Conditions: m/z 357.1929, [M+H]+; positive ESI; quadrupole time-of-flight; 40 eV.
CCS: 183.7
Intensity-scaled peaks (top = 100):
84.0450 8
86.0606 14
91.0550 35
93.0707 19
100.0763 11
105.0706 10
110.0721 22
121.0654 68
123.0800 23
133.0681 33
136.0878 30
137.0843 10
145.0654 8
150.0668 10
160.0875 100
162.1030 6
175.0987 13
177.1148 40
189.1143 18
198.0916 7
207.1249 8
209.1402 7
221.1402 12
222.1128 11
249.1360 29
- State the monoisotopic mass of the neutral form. 356.1848
- Identify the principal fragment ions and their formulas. 177.1148 C9H13N4+, 160.0875 C9H10N3+, 136.0878 C7H10N3+, 121.0654 C8H9O+, 91.0550 C7H7+
- What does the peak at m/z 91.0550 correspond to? C7H7+
- Single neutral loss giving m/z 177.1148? C10H12O3
- Chemical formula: C19H24N4O3
- Which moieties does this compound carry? amide, methoxy, benzene ring, pyrrolidine
- SMILES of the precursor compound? O(CC(=O)N1CC(OC)CC1c1nc(C2CC2)n[nH]1)c1ccc(C)cc1
- Name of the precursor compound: 1-[(2S,4R)-2-(3-cyclopropyl-1H-1,2,4-triazol-5-yl)-4-methoxypyrrolidin-1-yl]-2-(4-methylphenoxy)ethan-1-one
